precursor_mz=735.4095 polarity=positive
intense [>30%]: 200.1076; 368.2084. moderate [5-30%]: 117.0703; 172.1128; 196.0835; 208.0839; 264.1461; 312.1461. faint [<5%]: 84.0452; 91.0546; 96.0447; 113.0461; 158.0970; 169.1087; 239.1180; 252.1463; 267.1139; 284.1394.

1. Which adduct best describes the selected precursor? [2M+H]+
2. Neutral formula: C20H25N5O2
3. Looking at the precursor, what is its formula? C40H51N10O4+
4. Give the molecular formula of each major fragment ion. 368.2084 C20H26N5O2+, 312.1461 C16H18N5O2+, 200.1076 C13H14NO+, 196.0835 C7H10N5O2+, 117.0703 C9H9+
5. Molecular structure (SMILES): CC(C)(C)n1cc(C(=O)NC2CC(=O)N(C3CC3c3ccccc3)C2)nn1
6. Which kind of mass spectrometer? Bruker timsTOF Pro 2
7. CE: 20/40/60 eV combined
8. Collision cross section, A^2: 271.6
